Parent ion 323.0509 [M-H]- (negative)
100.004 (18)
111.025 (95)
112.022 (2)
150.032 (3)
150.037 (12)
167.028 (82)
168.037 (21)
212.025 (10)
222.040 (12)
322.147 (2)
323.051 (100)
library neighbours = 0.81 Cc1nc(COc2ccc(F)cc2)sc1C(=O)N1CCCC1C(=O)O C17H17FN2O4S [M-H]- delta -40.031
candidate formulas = C14H13FN2O4S (+0.5 ppm), C14H19ClF2S2 (-0.9 ppm), C9H8F4N6O3 (-3.8 ppm), C10H20F3O2PS2 (-3.9 ppm); 94 CHNOPSFCl formulas within 10 ppm
formula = C14H13FN2O4S
groups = carboxylic acid, amide, benzene ring, thiazole, aryl fluoride
name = 2-({2-[(4-fluorophenoxy)methyl]-4-methyl-1,3-thiazol-5-yl}formamido)acetic acid
smiles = Cc1nc(COc2ccc(F)cc2)sc1C(=O)NCC(=O)O
instrument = Bruker timsTOF Pro 2
collision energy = 20 eV
ccs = 254.4
